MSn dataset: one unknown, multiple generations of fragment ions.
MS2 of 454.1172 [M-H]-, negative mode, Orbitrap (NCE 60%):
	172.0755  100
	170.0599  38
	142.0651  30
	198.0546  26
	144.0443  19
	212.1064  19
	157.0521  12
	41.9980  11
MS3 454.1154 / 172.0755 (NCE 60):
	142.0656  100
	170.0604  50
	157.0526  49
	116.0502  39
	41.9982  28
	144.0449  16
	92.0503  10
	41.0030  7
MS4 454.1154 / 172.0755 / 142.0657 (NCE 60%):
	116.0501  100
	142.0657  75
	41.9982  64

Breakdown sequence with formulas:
C23H21ClN3O5-, minus C12H11ClN2O4 gives C11H10NO-, minus CH2O gives C10H8N-
{"formula": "C23H22ClN3O5", "smiles": "c1(Cl)ccc(C(=O)NC(Cc2cc(=O)[nH]c3ccccc23)C(=O)NC(CC)C(=O)O)cc1"}
